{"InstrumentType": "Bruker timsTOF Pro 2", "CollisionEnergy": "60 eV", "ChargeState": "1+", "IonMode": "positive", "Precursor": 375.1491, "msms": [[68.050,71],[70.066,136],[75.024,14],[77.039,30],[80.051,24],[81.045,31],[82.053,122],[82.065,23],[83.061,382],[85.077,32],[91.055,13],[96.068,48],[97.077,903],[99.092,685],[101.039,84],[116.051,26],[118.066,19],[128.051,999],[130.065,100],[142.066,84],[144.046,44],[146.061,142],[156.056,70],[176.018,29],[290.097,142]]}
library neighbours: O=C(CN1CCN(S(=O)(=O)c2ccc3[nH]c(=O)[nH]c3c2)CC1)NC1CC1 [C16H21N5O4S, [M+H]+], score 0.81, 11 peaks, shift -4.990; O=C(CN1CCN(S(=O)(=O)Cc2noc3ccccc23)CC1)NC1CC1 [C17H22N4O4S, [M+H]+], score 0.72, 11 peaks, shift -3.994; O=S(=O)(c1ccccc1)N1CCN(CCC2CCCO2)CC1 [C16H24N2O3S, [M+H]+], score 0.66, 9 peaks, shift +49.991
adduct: [M+H]+
formula: C18H22N4O3S
fragments: 290.097 C14H16N3O2S+, 128.051 C9H6N+, 99.092 C5H11N2+, 97.077 C5H9N2+, 83.061 C4H7N2+
groups: amide, tertiary amine, sulfonamide, benzene ring, pyridine, piperazine
smiles: O=C(CN1CCN(S(=O)(=O)c2cccc3cnccc23)CC1)NC1CC1
name: N-cyclopropyl-2-[4-(isoquinoline-5-sulfonyl)piperazin-1-yl]acetamide
